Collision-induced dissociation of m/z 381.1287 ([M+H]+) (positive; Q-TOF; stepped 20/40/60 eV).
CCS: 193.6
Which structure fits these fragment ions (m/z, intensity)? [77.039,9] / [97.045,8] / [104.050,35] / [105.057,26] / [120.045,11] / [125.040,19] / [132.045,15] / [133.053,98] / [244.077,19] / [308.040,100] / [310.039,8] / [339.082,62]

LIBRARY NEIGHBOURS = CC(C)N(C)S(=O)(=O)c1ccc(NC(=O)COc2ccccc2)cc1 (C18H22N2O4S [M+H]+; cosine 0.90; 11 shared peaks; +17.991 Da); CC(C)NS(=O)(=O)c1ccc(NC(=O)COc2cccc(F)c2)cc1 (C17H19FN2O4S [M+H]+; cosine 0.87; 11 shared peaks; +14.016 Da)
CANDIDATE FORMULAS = C9H23F2N6O4PS (+1.9 ppm), C18H21FN2O4S (+2.1 ppm), C16H26FO5PS (-2.2 ppm), C18H16N6O4 (-4.9 ppm), C23H21ClO3 (+9.2 ppm); 144 CHNOPSFCl formulas within 10 ppm
FORMULA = C18H21FN2O4S
NEUTRAL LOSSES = C3H6 (propene) to 339.082
SMILES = CC(C)N(C)S(=O)(=O)c1ccc(NC(=O)COc2ccccc2F)cc1
NAME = 2-(2-fluorophenoxy)-N-{4-[methyl(propan-2-yl)sulfamoyl]phenyl}acetamide
